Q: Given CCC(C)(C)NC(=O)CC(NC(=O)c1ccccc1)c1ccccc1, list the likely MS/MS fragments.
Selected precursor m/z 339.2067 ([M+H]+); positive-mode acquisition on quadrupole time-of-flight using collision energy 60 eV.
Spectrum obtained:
dominant [over 30%]: 77.0392 [C6H5+],103.0548 [C8H7+],105.0339 [C7H5O+],131.0495 [C9H7O+]
intermediate [5 to 30%]: 79.0549 [C6H7+],105.0706 [C8H9+],106.0660 [C7H8N+]
minor [up to 5%]: 122.0604 [C7H8NO+]
Collision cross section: 189.8
